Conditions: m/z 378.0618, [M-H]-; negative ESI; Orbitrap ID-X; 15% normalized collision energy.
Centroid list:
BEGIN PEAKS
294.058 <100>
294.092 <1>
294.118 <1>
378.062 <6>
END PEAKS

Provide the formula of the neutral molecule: C21H17NO2S2. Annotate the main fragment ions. 294.058 C17H12NO2S-. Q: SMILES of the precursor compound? C(NC(=O)c1cccc2ccccc12)C(O)(c1ccsc1)c1cccs1.
